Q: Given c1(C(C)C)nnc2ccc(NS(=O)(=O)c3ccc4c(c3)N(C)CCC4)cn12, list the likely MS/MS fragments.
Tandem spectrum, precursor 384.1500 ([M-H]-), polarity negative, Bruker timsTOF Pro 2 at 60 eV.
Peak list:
[159.0682,8] <C8H7N4->;
[161.0822,13] <C8H9N4->;
[173.0830,8] <C9H9N4->;
[174.0903,12];
[175.0987,74] <C9H11N4->;
[194.0285,10] <C9H8NO2S->;
[210.0592,21] <C10H12NO2S->;
[276.1268,6];
[277.1448,13];
[288.1237,6];
[304.1552,21];
[340.0863,11] <C16H14N5O2S->;
[341.1082,9] <C17H17N4O2S->;
[352.0876,28];
[354.1022,7] <C17H16N5O2S->;
[368.1184,100] <C18H18N5O2S->
CCS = 204.2
